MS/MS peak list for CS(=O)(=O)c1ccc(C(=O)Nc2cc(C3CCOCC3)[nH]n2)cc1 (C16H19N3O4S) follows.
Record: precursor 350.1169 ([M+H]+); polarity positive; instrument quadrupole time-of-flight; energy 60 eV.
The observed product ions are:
strong (>30%): 121.0287 235.1107 253.1214 223.1106 93.0339
medium (5-30%): 183.0123 [C8H7O3S+] 195.0793 77.0388 [C6H5+] 207.0809 104.0261 274.0646 [C13H12N3O2S+] 76.0315 [C6H4+] 92.0263 241.1210 208.0875 [C13H10N3+]
weak (<5%): 169.0645 79.0550 [C6H7+] 168.0581 120.0211 234.1029 [C15H12N3+]
